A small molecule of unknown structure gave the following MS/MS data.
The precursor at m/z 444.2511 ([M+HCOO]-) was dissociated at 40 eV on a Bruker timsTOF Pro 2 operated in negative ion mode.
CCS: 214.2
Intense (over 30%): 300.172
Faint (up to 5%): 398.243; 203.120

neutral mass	399.2522
formula	C23H33N3O3
rdbe	9
smiles	CC(C)(C)CC(=O)N1CCCC1C(=O)NC1CCN(C(=O)c2ccccc2)CC1
name	N-(1-benzoylpiperidin-4-yl)-1-(3,3-dimethylbutanoyl)pyrrolidine-2-carboxamide
